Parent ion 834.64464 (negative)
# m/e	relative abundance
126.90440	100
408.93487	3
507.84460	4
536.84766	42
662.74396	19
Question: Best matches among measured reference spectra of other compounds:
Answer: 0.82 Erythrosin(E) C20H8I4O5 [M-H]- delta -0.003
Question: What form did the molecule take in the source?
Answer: [M-H]-
Question: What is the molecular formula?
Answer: C20H8I4O5
Question: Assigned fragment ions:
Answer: 662.74396 C19H6I3O3-; 536.84766 C19H7I2O3-; 126.90440 I-
Question: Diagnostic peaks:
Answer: 126.90440 = iodide
Question: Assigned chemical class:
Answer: Benzopyrans / 1-benzopyrans
Question: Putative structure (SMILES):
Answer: O=C1OC2(c3ccccc31)c1cc(I)c(O)c(I)c1Oc1c2cc(I)c(O)c1I
Question: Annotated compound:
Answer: Erythrosin B
Question: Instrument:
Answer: Orbitrap ID-X
Question: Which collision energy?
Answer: NCE 30%
